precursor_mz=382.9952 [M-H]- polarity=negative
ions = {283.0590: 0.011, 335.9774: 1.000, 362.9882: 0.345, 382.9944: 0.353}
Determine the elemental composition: C17H10BrFN4O. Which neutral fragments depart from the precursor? FH (hydrogen fluoride) to 362.9882. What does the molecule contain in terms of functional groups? amide, nitrile, benzene ring, pyrazole, aryl fluoride, aryl bromide. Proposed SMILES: c1(-n2cc(Br)cn2)cccc(C(=O)Nc2ccc(C#N)cc2F)c1. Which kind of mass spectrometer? Bruker timsTOF Pro 2. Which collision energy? 20 eV. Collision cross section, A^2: 181.9.
